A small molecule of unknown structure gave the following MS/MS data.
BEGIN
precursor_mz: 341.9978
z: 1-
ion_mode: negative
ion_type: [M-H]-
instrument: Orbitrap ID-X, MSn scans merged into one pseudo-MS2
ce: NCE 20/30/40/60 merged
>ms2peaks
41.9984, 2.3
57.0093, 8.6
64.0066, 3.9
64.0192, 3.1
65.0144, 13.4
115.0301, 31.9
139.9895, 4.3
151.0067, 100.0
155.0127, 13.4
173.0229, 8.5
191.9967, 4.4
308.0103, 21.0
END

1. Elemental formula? C12H11Cl2N5OS
2. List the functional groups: amide, aniline nitrogen, benzene ring, pyrazole, aryl chloride
3. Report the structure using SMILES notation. c1c(Cl)c(C(=O)NNC(=S)Nc2cccc(Cl)c2)nn1C
